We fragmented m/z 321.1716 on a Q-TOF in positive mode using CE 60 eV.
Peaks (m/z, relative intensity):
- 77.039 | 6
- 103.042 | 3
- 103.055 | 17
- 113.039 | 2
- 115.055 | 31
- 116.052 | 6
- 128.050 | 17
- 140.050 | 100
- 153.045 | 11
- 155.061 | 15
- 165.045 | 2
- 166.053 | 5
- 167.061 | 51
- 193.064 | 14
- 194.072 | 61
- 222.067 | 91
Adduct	[M+H]+
Formula	C19H20N4O
Smiles	C(=O)(c1cnn2c(-c3ccccc3)ccnc12)N(CC)CC1CC1
